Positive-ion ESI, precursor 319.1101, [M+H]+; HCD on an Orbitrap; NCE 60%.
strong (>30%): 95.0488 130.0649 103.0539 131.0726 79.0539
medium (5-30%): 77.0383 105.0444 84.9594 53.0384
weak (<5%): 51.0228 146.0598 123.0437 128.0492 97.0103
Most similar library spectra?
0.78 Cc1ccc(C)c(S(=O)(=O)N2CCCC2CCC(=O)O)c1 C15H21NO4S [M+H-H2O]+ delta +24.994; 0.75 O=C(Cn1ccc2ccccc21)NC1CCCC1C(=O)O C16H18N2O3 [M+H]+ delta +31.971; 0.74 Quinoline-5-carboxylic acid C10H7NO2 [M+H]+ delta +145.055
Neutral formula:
C16H18N2O3S
List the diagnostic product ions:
77.0383 = phenyl
Unsaturation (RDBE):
9
Notes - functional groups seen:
methoxy; primary amine; sulfonamide; benzene ring
Canonical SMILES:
COc1ccccc1S(=O)(=O)NC1Cc2ccccc2C1N
